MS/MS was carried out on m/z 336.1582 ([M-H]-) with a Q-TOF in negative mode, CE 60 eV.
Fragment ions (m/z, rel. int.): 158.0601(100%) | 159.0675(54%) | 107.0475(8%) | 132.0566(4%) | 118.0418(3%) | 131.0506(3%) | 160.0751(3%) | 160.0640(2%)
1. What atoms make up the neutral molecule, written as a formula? C17H19N7O
2. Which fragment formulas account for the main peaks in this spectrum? 159.0675 C8H7N4-; 132.0566 C7H6N3-; 118.0418 C6H4N3-
3. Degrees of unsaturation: 12
4. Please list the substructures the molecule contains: urea; pyridine; pyrazole
5. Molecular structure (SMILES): Cn1ncc2c1CCCC2NC(=O)Nc1ccc(-n2cccn2)nc1
